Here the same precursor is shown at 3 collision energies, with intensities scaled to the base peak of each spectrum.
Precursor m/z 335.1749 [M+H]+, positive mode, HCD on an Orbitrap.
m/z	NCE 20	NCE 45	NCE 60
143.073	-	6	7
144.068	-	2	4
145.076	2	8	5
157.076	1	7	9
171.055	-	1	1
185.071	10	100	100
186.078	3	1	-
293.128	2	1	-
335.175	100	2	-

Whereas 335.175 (C21H23N2O2+) is the most intense fragment under gentle conditions, 185.071 (C11H9N2O+) prevails under harsh ones.
What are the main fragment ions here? 185.071 C11H9N2O+. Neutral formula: C21H22N2O2. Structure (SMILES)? Cc1ccc(C(C)C)c(OCC(=O)Nc2cccc3ncccc23)c1. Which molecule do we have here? 2-(2-isopropyl-5-methylphenoxy)-N-(5-quinolinyl)acetamide.
